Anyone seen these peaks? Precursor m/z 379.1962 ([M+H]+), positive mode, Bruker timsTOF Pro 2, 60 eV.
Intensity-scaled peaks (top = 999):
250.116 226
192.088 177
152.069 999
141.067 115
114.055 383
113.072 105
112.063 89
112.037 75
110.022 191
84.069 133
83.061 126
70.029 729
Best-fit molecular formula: C16H25F3N4O3. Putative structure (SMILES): O=C1C(N2CCN(C(=O)N3CCOCC3)CC2)CCCN1CC(F)(F)F.
